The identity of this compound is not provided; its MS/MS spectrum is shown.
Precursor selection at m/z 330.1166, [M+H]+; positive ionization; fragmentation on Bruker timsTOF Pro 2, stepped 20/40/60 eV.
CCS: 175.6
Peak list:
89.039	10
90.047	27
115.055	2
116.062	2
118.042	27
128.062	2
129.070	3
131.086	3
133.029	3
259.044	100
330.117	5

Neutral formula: C18H19NO3S. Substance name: 3-[(benzenesulfonyl)methyl]-N-cyclopropyl-N-methylbenzamide. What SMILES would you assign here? CN(C(=O)c1cccc(CS(=O)(=O)c2ccccc2)c1)C1CC1.
